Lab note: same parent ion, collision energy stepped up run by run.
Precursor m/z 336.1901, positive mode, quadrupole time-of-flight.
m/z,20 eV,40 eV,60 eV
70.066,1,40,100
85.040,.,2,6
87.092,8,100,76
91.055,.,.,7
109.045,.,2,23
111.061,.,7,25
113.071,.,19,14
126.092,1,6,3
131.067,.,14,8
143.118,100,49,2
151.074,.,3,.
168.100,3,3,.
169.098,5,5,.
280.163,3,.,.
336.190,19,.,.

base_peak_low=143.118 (C7H15N2O+); base_peak_high=70.066 (C4H8N+)
Adduct: [M+H]+
Formula: C15H24F3N3O2
Smiles: CCC(=O)N1CCC(NC(=O)NC2CCCC(C(F)(F)F)C2)C1
